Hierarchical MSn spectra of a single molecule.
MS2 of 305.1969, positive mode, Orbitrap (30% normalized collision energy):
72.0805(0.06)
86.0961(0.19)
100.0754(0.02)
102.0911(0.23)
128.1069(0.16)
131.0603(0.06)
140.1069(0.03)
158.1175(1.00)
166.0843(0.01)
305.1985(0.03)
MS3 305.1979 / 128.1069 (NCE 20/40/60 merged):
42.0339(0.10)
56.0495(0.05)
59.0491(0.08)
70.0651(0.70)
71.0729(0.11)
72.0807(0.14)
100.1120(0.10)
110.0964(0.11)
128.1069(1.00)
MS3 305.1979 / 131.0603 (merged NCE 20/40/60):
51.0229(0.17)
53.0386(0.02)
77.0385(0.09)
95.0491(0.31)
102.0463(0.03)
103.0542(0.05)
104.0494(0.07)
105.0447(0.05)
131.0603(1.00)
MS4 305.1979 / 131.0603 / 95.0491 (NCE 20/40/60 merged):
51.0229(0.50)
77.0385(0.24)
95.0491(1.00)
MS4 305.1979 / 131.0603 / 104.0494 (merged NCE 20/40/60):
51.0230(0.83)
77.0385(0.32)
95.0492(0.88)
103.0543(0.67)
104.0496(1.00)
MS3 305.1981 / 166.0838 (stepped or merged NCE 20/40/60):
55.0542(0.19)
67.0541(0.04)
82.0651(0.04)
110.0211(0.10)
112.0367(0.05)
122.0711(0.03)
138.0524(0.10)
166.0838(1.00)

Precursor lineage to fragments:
C16H25N4O2+, minus C9H11N3O gives C7H14NO+
C16H25N4O2+, minus C8H18N2O2 gives C8H7N2+, minus CHN gives C7H6N+
Which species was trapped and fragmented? [M+H]+. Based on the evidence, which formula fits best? C16H24N4O2. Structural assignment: C(O)C1(CNCc2cccc3[nH]ncc23)COCC(C)N1C.
